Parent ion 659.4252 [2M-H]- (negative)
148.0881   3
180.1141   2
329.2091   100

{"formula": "C17H26N6O", "fragments": "329.2091 C17H25N6O-, 148.0881 C8H10N3-", "smiles": "Cc1nc(C2CCCCN2C(=O)c2cn(C(C)(C)C)nc2C)n[nH]1", "instrument": "Bruker timsTOF Pro 2", "collision_energy": "20/40/60 eV combined", "ccs": "263.9"}
